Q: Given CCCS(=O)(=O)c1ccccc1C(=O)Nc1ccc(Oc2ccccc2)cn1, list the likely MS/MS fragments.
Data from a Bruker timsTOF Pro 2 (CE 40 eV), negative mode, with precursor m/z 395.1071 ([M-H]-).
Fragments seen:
large (>30%) | 108.033 [C5H4N2O-], 185.072 [C11H9N2O-], 209.028 [C10H9O3S-]
medium (5-30%) | 130.041, 145.065, 194.004 [C9H6O3S-]
small (<5%) | 135.999 [C7H4OS-]
CCS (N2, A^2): 198.3
